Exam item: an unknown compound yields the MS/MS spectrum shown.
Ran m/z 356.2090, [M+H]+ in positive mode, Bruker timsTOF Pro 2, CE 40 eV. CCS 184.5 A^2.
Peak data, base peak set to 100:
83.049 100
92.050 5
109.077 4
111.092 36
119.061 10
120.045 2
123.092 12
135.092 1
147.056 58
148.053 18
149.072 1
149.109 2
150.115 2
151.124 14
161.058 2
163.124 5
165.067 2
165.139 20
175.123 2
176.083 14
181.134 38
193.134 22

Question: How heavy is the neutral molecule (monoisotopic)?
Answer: 355.2008
Question: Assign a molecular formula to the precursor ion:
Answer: C19H26N5O2+
Question: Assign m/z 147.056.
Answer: C8H7N2O+
Question: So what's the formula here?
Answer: C19H25N5O2
Question: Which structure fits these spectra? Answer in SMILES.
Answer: Cc1nn(C)c(C)c1C1OCCC1CNC(=O)c1cncnc1C1CC1
Question: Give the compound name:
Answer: 4-cyclopropyl-N-{[(2S,3R)-2-(1,3,5-trimethyl-1H-pyrazol-4-yl)oxolan-3-yl]methyl}pyrimidine-5-carboxamide
